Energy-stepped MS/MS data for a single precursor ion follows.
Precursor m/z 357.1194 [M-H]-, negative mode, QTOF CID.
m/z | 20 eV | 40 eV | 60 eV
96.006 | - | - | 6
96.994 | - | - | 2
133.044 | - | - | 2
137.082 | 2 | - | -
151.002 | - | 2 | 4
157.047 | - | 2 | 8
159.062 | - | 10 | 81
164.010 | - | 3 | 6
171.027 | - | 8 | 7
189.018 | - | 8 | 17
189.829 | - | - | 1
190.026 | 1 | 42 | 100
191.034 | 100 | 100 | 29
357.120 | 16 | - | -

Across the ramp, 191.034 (C11H8FS-) is the base peak at the low end and 190.026 (C11H7FS-) at the high end.
Q: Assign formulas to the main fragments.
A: 191.034 C11H8FS-; 190.026 C11H7FS-; 189.018 C11H6FS-
Q: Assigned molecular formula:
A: C18H19FN4OS
Q: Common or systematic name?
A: N-[(2-ethyl-5-methyl-2H-1,2,3-triazol-4-yl)methyl]-4-(4-fluorophenyl)-5-methylthiophene-2-carboxamide
Q: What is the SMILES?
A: CCn1nc(C)c(CNC(=O)c2cc(-c3ccc(F)cc3)c(C)s2)n1
